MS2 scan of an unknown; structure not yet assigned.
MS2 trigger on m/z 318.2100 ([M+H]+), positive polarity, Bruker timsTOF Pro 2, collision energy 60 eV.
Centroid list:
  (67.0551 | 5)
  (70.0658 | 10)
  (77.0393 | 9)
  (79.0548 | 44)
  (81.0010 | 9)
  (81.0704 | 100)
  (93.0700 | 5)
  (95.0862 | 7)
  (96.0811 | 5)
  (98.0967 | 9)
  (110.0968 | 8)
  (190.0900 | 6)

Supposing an [M+H]+ ion, M works out to 318.2100 - 1.0073 = 317.2027 Da.
Mass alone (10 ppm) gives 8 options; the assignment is C16H31NO3S, error +0.8 ppm, RDBE 2.
Sub-formulas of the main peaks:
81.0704 C6H9+, loss of C10H23NO3S
81.0010 CH5O2S+, loss of C15H27NO
79.0548 C6H7+, loss of C10H25NO3S
77.0393 C6H5+, loss of C10H27NO3S
70.0658 C4H8N+, loss of C12H24O3S
Fragmentation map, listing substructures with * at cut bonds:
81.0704 *C1CCCCC1*
81.0010 *S(C)(=O)=O
79.0548 *C1CCCCC1*
What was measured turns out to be CC(C)C1OCCCC1CNC1CCCCC1S(C)(=O)=O, i.e. C16H31NO3S.
